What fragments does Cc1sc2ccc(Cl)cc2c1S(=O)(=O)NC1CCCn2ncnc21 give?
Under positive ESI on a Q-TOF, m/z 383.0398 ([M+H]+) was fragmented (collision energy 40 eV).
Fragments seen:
122.072,100 180.988,37 196.983,35 244.950,5
